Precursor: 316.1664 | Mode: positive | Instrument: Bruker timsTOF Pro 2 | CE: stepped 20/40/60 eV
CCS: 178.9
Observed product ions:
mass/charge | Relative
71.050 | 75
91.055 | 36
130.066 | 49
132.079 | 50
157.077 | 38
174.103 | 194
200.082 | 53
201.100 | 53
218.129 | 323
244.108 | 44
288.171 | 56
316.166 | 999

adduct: [M+H]+
formula: C17H21N3O3
smiles: C(CO)n1nc(-c2ccccc2C)cc1NC(=O)C1CCCO1
